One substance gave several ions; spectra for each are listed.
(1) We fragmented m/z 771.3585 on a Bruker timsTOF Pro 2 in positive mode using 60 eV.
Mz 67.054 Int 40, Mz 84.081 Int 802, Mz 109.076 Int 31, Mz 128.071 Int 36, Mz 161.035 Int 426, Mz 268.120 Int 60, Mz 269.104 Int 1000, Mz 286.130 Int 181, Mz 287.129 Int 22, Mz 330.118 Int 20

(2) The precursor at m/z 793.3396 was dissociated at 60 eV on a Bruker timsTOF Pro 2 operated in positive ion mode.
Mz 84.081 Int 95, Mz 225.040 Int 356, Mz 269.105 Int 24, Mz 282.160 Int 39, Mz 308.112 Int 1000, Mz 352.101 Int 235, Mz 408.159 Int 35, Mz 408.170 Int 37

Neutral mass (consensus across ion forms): 385.1756 from 771.3585 as [2M+H]+, 385.1752 from 793.3396 as [2M+Na]+
FORMULA: C19H23N5O4
FRAGMENTS: from the [2M+Na]+ precursor, 308.112 C14H15N5NaO2+, 225.040 C11H5N4O2+, 84.081 C5H10N+
NAME: tert-butyl N-{1-[5-(2-oxo-2,3-dihydro-1H-1,3-benzodiazol-4-yl)-1,2,4-oxadiazol-3-yl]cyclopentyl}carbamate
SMILES: CC(C)(C)OC(=O)NC1(c2noc(-c3cccc4[nH]c(=O)[nH]c34)n2)CCCC1
